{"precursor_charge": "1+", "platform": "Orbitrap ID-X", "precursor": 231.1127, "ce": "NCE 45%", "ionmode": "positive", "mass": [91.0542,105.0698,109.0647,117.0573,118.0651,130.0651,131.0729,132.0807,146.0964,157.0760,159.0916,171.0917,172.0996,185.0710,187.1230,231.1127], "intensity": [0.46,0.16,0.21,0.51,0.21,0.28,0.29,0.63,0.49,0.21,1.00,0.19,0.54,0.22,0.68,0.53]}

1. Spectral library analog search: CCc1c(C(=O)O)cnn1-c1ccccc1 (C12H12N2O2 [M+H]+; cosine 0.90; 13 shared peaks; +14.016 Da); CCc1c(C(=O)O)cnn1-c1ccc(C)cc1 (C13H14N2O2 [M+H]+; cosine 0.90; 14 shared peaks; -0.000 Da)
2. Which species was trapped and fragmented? [M+H]+
3. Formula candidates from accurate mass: C13H14N2O2 (-0.5 ppm), C5H16ClFN6O (-1.7 ppm), C8H17F3N2S (-4.5 ppm); 6 CHNOPSFCl formulas within 5 ppm
4. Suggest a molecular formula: C13H14N2O2
5. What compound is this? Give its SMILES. CCc1c(C(=O)O)cnn1-c1cccc(C)c1
